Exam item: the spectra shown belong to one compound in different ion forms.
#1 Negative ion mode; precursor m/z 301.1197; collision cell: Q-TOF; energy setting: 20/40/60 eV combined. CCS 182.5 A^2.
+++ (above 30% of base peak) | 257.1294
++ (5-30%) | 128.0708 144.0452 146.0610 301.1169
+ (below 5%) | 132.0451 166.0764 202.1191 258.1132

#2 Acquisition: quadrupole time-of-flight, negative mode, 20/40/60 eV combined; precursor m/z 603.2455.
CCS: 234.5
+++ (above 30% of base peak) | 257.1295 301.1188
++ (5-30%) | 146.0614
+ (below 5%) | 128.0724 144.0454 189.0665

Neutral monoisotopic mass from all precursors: 302.1270 from 301.1197 as [M-H]-, 302.1264 from 603.2455 as [2M-H]-.
What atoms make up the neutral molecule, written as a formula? C16H18N2O4
Which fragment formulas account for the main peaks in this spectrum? from the [M-H]- precursor, 257.1294 C15H17N2O2-; 146.0610 C9H8NO-; 144.0452 C9H6NO-; 128.0708 C6H10NO2-
Canonical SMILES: O=C(O)CC1CCCN1C(=O)CN1Cc2ccccc2C1=O
